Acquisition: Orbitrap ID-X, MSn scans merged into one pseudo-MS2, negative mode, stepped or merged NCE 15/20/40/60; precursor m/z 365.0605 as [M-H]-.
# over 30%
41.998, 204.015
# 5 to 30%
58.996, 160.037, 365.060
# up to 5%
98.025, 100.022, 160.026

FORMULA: C14H17F3N2O2S2
DIAGNOSTIC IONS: 41.998 = cyanate
GROUPS: alcohol, urea, thioether, benzene ring, trifluoromethyl
SMILES: O=C(NCC1(O)CSCCSC1)Nc1ccc(C(F)(F)F)cc1
